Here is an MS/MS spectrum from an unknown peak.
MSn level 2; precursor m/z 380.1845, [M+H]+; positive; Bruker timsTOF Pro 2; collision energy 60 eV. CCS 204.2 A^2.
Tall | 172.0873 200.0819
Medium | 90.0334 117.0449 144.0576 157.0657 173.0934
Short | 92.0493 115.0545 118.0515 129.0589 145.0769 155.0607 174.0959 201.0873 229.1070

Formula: C19H21N7O2
Smiles: CCc1nc(-c2ccc(C(=O)N3CCc4c(cnn4C)C3C(N)=O)cc2)n[nH]1
Name: 5-[4-(5-ethyl-1H-1,2,4-triazol-3-yl)benzoyl]-1-methyl-1H,4H,5H,6H,7H-pyrazolo[4,3-c]pyridine-4-carboxamide
